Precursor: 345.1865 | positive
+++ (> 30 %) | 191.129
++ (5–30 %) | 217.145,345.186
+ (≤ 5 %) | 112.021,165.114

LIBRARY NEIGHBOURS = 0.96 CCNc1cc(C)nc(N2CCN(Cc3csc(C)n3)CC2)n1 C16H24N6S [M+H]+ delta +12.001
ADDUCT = [M+H]+
CANDIDATE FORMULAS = C17H24N6S (+2.6 ppm), C16H26ClFN4O (+3.8 ppm), C9H28N8O2S2 (+4.5 ppm), C24H24O2 (+4.6 ppm); 22 CHNOPSFCl formulas within 5 ppm
FORMULA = C17H24N6S
FRAGMENTS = 217.145 C12H17N4+
SMILES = C1CCc2nc(C(C)(C)C)nc(N3CCN(c4cnsn4)CC3)c21
INSTRUMENT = Orbitrap ID-X
COLLISION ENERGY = 45% (normalized)
